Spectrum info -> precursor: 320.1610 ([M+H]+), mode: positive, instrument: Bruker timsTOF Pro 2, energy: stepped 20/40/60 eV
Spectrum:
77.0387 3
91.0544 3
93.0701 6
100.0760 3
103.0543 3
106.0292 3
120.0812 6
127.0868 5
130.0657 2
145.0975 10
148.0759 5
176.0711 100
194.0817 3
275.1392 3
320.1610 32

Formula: C16H21N3O4
Smiles: NC(=O)C1(O)CCCN(C(=O)c2cc3c([nH]c2=O)CCCC3)C1
